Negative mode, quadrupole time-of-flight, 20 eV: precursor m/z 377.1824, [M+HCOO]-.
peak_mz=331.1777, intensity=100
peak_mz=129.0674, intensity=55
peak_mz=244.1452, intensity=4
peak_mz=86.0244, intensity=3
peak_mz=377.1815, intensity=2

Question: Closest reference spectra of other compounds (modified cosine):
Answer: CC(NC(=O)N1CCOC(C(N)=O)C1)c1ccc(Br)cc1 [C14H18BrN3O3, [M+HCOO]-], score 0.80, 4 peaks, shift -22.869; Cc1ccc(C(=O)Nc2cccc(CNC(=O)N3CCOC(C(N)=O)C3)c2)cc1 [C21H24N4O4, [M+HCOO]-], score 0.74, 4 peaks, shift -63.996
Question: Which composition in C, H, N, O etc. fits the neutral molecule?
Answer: C17H24N4O3
Question: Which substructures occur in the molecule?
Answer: amide, aniline nitrogen, urea, benzene ring, piperidine, morpholine
Question: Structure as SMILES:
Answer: NC(=O)C1CN(C(=O)NC2CCCN(c3ccccc3)C2)CCO1
